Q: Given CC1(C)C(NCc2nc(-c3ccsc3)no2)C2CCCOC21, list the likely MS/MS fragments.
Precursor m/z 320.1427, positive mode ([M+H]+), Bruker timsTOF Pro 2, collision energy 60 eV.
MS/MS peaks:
67.0546 3
69.0704 3
70.0652 7
71.0726 3
77.0387 19
79.0549 9
81.0704 2
82.0647 4
83.0495 100
86.0963 5
91.0547 12
93.0703 12
95.0857 7
96.0811 3
97.0653 12
108.0815 8
109.0892 5
110.0967 2
124.1123 10
125.0165 3
CCS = 178.3
